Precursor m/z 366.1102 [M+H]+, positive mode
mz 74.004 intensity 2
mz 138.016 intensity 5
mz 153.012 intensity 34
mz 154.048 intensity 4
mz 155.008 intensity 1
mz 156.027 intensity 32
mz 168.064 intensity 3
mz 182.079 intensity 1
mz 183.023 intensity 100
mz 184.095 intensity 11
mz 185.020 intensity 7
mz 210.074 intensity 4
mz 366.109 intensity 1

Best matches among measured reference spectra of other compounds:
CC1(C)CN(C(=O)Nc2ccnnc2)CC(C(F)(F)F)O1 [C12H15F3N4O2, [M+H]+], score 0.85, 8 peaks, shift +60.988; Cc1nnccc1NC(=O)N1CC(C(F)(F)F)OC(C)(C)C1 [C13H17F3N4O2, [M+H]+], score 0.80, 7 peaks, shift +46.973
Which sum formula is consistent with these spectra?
C14H18F3N3O3S
Proposed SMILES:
C(F)(F)(F)C1CN(C(=O)Nc2nc3c(s2)COCC3)CC(C)(C)O1
Instrument:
Bruker timsTOF Pro 2
Collision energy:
40 eV
Collision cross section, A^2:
184.1
